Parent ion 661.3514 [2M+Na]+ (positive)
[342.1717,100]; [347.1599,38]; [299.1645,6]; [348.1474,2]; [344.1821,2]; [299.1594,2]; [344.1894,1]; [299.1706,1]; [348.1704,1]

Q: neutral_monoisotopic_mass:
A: 319.1808
Q: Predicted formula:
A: C16H22FN5O
Q: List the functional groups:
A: tertiary amine; urea; benzene ring; imidazole; aryl fluoride
Q: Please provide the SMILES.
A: CCn1c(CN2CCCN(C(N)=O)CC2)nc2cc(F)ccc21
Q: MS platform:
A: Bruker timsTOF Pro 2
Q: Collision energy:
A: 40 eV
Q: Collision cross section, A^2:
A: 243.9
